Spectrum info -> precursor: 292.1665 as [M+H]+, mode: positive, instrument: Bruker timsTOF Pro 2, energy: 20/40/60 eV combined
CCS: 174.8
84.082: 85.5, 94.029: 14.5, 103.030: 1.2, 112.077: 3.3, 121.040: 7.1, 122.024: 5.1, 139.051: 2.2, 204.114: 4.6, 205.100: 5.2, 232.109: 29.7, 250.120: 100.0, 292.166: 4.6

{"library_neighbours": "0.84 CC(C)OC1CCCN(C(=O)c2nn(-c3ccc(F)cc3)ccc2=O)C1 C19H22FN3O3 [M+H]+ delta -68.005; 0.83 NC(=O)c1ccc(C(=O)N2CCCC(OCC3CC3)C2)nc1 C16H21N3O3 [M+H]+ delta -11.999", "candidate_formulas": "C14H26ClNO3 (-3.1 ppm), C15H21N3O3 (+3.2 ppm), C13H18FN7 (-5.3 ppm), C10H21F4N3O2 (+7.7 ppm), C8H18FN9O2 (+8.5 ppm); 15 CHNOPSFCl formulas within 10 ppm", "formula": "C15H21N3O3", "smiles": "CC(C)Oc1cccc(C(=O)NC2CCCCNC2=O)n1", "name": "N-(2-oxoazepan-3-yl)-6-(propan-2-yloxy)pyridine-2-carboxamide"}
